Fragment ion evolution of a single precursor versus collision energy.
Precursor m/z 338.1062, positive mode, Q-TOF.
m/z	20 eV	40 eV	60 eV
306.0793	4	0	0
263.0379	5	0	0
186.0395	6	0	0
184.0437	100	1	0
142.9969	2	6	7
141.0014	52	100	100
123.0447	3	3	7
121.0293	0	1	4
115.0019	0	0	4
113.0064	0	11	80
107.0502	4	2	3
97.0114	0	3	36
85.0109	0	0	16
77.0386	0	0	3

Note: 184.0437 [C8H10NO2S+] is the top peak at low CE, replaced by 141.0014 [C6H5O2S+] once the energy is high.
Adduct	[M+H]+
Fragments	184.0437 C8H10NO2S+; 141.0014 C6H5O2S+; 113.0064 C5H5OS+; 97.0114 C5H5S+; 85.0109 C4H5S+
Formula	C16H19NO5S
Smiles	c1cc(COC)oc1C1COCCN1Cc1ccc(C(=O)O)s1
